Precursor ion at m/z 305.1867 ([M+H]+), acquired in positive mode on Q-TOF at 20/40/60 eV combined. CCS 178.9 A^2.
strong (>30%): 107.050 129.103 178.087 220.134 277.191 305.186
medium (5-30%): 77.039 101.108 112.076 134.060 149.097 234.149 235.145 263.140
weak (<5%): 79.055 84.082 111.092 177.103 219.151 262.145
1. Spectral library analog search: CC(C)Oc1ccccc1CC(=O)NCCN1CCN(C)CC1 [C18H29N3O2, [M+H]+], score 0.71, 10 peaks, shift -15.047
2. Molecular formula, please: C17H24N2O3
3. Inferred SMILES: C1CN(C(=O)Cc2cccc(OC(C)C)c2)C(C)(C)C(=O)N1
